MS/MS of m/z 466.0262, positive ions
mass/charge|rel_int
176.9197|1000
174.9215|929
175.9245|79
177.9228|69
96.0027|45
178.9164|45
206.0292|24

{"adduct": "[M+H]+", "formula": "C19H20BrN3O2S2", "fragments": "174.9215 C5H4BrS+, 96.0027 C5H4S+", "smiles": "O=C1CCSc2ccc(C(=O)N3CCN(Cc4ccc(Br)s4)CC3)cc2N1", "name": "7-{4-[(5-bromothiophen-2-yl)methyl]piperazine-1-carbonyl}-2,3,4,5-tetrahydro-1,5-benzothiazepin-4-one", "instrument": "Bruker timsTOF Pro 2", "collision_energy": "40 eV", "ccs": "213.9"}
